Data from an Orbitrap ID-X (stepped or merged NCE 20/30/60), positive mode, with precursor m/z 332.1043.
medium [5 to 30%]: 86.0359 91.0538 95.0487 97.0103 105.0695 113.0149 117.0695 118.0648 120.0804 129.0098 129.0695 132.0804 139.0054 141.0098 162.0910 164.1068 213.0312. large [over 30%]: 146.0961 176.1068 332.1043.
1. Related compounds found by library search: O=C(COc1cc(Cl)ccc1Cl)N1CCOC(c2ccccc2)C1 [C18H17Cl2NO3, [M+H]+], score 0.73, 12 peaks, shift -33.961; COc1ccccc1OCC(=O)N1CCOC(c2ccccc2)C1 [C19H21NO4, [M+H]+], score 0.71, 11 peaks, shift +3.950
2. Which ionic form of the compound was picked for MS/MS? [M+H]+
3. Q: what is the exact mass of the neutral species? 331.0975
4. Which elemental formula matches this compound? C18H18ClNO3
5. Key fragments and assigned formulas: 213.0312 C10H10ClO3+; 176.1068 C11H14NO+; 164.1068 C10H14NO+; 146.0961 C10H12N+; 141.0098 C7H6ClO+
6. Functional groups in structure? amide; benzene ring; morpholine; aryl chloride
7. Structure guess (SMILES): O=C(COc1ccc(Cl)cc1)N1CCOC(c2ccccc2)C1
